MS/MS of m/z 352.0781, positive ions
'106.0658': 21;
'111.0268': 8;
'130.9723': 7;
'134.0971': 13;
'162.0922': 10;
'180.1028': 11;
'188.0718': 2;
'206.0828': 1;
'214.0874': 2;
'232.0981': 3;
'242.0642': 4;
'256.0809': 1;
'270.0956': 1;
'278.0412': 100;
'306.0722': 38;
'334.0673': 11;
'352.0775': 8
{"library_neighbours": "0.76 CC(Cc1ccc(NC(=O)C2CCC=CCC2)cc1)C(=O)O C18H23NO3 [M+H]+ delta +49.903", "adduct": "[M+H]+", "formula": "C17H18ClNO3S", "neutral_losses": "H2O (water) to 334.0673, CH2O2 (formic acid (or H2O + CO)) to 306.0722", "groups": "carboxylic acid, amide, benzene ring, thiophene, aryl chloride", "smiles": "CC(Cc1ccc(NC(=O)CCc2ccc(Cl)s2)cc1)C(=O)O", "instrument": "Bruker timsTOF Pro 2", "collision_energy": "20 eV", "ccs": "183.5"}
